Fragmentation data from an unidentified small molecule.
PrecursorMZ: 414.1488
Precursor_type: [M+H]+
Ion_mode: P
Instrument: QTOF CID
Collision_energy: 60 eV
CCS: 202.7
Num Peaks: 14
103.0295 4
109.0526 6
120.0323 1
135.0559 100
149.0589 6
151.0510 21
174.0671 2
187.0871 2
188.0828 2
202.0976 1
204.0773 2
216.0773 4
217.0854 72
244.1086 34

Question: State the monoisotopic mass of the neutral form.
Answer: 413.1409
Question: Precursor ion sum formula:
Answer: C21H24N3O4S+
Question: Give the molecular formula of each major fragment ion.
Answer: 244.1086 C13H14N3O2+, 216.0773 C11H10N3O2+, 135.0559 C7H7N2O+, 109.0526 C6H7NO+
Question: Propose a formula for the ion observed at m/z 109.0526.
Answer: C6H7NO+
Question: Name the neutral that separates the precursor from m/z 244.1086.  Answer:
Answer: C8H10O2S
Question: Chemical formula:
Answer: C21H23N3O4S
Question: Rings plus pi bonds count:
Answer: 12
Question: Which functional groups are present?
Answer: sulfone, methoxy, benzene ring, pyridine
Question: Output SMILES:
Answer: COc1cc(-c2noc(C3(S(=O)(=O)c4cc(C)ccc4C)CCCC3)n2)ccn1
Question: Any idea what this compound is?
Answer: 4-{5-[1-(2,5-dimethylbenzenesulfonyl)cyclopentyl]-1,2,4-oxadiazol-3-yl}-2-methoxypyridine
